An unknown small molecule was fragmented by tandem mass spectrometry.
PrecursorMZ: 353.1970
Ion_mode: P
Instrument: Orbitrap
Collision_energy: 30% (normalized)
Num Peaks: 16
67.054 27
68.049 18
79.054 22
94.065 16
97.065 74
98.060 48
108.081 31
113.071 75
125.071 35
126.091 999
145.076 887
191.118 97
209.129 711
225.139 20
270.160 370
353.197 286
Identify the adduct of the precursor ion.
[M+H]+
Molecule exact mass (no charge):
352.1899
What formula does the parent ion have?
C20H25N4O2+
What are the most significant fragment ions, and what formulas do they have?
270.160 C16H20N3O+, 209.129 C11H17N2O2+, 191.118 C11H15N2O+, 145.076 C9H9N2+, 126.091 C7H12NO+
m/z 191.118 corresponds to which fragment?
C11H15N2O+
Fragment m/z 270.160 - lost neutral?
C4H5NO
What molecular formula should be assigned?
C20H24N4O2
Double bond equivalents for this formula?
11
Functional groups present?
alcohol; secondary amine; benzene ring; imidazole
Structural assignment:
Cc1cc(CNC2CC(Cn3ccnc3-c3ccccc3)CC2O)no1
